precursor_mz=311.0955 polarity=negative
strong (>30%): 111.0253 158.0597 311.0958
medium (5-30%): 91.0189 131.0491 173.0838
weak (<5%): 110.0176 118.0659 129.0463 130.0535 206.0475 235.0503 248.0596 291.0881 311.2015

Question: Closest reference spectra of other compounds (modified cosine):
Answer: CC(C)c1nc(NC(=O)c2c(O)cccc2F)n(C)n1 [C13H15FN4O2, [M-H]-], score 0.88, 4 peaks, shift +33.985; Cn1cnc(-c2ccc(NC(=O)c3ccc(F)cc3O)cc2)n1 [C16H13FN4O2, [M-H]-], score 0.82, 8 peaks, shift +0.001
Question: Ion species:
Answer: [M-H]-
Question: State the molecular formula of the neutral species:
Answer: C16H13FN4O2
Question: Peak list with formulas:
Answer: 173.0838 C9H9N4-, 129.0463 C8H5N2-, 111.0253 C6H4FO-, 91.0189 C6H3O-
Question: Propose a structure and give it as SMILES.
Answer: Cn1cnc(-c2ccc(NC(=O)c3ccc(O)cc3F)cc2)n1
Question: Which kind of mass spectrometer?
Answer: Bruker timsTOF Pro 2
Question: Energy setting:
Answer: 20/40/60 eV combined
Question: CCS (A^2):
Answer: 179.6
